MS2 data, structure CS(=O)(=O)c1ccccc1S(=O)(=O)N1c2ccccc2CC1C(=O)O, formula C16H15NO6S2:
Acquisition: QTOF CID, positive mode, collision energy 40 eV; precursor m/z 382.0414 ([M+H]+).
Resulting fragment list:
118.066 = 100 = C8H8N+
160.076 = 31
193.088 = 22
163.063 = 18
117.058 = 9 = C8H7N+
272.075 = 8
260.095 = 5
194.100 = 4
192.080 = 3
92.032 = 3
91.055 = 3 = C7H7+
Ion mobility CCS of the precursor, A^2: 183.7
